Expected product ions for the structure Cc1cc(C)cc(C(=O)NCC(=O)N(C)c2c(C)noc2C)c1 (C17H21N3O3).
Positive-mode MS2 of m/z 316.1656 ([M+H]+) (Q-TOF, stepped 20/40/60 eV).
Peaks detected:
dominant (> 30 %): 105.071 [C8H9+],133.066 [C9H9O+]. intermediate (5–30 %): 77.039 [C6H5+],79.055,103.055 [C8H7+],162.092 [C10H12NO+],190.087 [C11H12NO2+]. minor (≤ 5 %): 86.060,127.087 [C6H11N2O+].
